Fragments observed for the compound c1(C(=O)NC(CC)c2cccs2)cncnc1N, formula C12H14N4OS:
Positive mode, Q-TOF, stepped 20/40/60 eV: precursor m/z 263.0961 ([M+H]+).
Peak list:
# tall (over 30%)
97.011,125.043,139.062
# medium (5 to 30%)
91.055,95.025,122.035,263.097
# short (up to 5%)
68.014,179.093
CCS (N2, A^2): 164.5
